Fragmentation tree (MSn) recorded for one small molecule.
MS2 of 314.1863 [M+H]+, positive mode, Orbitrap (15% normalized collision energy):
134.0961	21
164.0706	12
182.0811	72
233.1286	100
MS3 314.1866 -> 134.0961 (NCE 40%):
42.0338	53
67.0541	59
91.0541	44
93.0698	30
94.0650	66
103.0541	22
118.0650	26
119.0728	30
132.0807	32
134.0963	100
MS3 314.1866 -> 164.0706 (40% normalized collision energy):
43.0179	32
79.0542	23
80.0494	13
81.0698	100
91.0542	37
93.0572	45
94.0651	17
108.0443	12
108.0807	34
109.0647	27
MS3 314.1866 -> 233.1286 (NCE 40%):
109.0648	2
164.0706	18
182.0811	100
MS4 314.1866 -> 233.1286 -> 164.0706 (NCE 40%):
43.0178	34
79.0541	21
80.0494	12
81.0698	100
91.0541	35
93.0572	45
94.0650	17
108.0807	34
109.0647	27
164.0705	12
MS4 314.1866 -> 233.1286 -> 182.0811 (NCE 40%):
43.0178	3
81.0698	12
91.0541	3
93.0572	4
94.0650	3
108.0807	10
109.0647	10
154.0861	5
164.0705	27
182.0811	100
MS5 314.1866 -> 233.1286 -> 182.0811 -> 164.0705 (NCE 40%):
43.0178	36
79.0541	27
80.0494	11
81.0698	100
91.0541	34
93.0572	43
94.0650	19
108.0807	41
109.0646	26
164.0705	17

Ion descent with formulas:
C18H24N3O2+ -(C9H12N2O2)-> C9H12N+
C18H24N3O2+ -(C9H14N2)-> C9H10NO2+
C18H24N3O2+ -(C5H7N)-> C13H17N2O2+ -(C4H7N)-> C9H10NO2+
FORMULA	C18H23N3O2
SMILES	CCc1[nH]c(=O)c(C(=O)N2CCCC2c2cccn2C)cc1C
